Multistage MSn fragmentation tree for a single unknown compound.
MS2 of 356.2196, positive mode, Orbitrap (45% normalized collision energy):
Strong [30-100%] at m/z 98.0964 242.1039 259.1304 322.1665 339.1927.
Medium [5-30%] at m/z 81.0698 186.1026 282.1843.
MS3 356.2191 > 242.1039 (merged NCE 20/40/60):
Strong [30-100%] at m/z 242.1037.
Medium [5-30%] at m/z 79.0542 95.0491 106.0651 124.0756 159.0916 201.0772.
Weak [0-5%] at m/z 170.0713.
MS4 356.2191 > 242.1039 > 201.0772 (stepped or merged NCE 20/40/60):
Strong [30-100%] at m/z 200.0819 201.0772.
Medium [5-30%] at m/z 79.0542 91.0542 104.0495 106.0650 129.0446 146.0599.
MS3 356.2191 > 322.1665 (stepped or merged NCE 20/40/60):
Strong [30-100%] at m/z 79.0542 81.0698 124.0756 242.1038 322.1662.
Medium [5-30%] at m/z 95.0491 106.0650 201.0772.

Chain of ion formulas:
C18H26N7O+ -(C6H14N2)-> C12H12N5O+ -(C2H3N)-> C10H9N4O+
C18H26N7O+ -(H6N2)-> C18H20N5O+
adduct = [M+H]+
formula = C18H25N7O
class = Carboxylic acids and derivatives / Carboxylic acid derivatives
smiles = Cc1ccc(Nc2cc(NC3CCCCC3N)nnc2C(N)=O)nc1C
